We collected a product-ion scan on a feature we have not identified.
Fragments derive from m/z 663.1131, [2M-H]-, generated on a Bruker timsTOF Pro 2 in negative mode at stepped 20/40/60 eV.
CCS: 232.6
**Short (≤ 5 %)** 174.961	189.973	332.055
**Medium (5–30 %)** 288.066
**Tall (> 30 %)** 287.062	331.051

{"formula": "C13H17ClN2O4S", "name": "2-[4-(4-chlorobenzenesulfonyl)piperazin-1-yl]propanoic acid", "smiles": "CC(C(=O)O)N1CCN(S(=O)(=O)c2ccc(Cl)cc2)CC1"}
